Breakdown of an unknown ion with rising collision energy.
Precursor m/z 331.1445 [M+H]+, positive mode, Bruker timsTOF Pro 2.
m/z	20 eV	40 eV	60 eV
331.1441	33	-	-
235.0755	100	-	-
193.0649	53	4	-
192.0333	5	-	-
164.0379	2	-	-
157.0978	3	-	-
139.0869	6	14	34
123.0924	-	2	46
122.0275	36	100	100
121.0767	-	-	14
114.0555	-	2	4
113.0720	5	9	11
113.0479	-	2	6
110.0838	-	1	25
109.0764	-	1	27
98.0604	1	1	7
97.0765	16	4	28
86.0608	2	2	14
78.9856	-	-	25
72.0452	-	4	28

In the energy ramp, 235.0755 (C8H15N2O4S+) starts as the base peak and 122.0275 (C3H8NO2S+) ends as it.
fragments: 235.0755 C8H15N2O4S+; 193.0649 C6H13N2O3S+; 139.0869 C7H11N2O+; 123.0924 C7H11N2+; 122.0275 C3H8NO2S+; 121.0767 C7H9N2+; 113.0720 C5H9N2O+; 110.0838 C6H10N2+
formula: C13H22N4O4S
smiles: Cc1n[nH]c(C)c1C1COCCN1C(=O)CN(C)S(C)(=O)=O
